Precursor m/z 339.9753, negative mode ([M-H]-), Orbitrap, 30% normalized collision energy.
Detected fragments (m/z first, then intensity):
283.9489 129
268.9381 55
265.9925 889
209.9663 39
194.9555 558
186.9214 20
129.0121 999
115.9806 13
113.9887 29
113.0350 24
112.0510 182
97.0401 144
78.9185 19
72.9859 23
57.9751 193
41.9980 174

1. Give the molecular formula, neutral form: C12H12BrN3O2S
2. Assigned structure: CCc1nnc(SCC(=O)Nc2cccc(Br)c2)o1
3. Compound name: N-(3-bromophenyl)-2-[(5-ethyl-1,3,4-oxadiazol-2-yl)sulfanyl]acetamide
